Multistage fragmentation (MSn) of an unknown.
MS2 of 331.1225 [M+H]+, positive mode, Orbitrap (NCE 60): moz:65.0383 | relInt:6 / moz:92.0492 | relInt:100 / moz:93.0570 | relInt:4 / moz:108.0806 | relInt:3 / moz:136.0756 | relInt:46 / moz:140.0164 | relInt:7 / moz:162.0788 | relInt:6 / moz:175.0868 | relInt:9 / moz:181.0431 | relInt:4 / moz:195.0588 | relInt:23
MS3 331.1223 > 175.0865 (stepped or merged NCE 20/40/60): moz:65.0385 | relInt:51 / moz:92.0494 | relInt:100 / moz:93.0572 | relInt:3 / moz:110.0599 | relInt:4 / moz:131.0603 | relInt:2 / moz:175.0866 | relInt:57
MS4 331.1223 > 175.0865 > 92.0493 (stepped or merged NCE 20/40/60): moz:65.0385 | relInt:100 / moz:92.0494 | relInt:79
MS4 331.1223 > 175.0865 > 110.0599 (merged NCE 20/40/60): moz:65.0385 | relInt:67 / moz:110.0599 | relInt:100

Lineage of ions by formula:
C16H19N4O2S+ -(C6H8N2OS)-> C10H11N2O+ -(C4H5NO)-> C6H6N+
- State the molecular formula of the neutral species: C16H18N4O2S
- Annotation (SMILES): n1c(CC)cc(=O)n2c1SCC2CC(=O)NCc1ccncc1
